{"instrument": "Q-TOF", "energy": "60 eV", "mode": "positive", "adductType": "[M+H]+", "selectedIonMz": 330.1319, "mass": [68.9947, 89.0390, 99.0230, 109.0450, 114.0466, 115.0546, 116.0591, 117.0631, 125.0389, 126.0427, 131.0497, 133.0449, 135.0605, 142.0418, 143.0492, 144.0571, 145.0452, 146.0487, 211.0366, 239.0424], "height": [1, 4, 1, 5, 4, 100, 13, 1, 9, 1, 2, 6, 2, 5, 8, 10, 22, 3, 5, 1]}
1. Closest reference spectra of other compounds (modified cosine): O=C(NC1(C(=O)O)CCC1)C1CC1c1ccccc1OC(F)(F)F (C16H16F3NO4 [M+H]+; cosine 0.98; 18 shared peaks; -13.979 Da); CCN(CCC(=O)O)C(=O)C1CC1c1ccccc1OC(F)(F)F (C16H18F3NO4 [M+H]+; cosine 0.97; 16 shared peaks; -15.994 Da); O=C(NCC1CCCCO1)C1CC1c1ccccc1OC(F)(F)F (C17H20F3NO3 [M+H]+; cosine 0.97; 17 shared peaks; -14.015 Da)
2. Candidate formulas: C16H18F3NO3 (+2.3 ppm), C19H17F2NO2 (+5.7 ppm), C11H19N7O3S (-7.2 ppm), C12H25Cl2N3O3 (-8.1 ppm), C15H24NO3PS (+9.6 ppm); 50 CHNOPSFCl formulas within 10 ppm
3. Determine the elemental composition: C16H18F3NO3
4. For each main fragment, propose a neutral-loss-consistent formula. 144.0571 C10H8O+, 143.0492 C10H7O+, 142.0418 C10H6O+, 125.0389 C10H5+, 115.0546 C9H7+
5. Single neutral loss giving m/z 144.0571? C6H11F3NO2
6. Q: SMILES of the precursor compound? O=C(NCC1CCOC1)C1CC1c1ccccc1OC(F)(F)F
7. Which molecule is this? N-[(oxolan-3-yl)methyl]-2-[2-(trifluoromethoxy)phenyl]cyclopropane-1-carboxamide
